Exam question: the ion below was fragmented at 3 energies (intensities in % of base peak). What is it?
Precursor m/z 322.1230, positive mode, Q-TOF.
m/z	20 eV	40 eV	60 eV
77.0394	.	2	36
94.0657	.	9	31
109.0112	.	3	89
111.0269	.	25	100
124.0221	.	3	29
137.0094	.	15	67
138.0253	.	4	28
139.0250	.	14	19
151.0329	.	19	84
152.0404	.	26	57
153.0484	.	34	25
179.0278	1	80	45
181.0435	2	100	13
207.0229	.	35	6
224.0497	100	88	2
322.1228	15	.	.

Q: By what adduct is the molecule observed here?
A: [M+H]+
Q: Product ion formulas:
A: 224.0497 C9H10N3O2S+; 207.0229 C9H7N2O2S+; 181.0435 C8H9N2OS+; 179.0278 C8H7N2OS+; 153.0484 C7H9N2S+; 152.0404 C7H8N2S+; 151.0329 C7H7N2S+; 138.0253 C6H6N2S+
Q: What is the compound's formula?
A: C15H19N3O3S
Q: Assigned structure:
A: CCC(C)CC(=O)Nc1nc(-c2cc(C(N)=O)oc2C)cs1
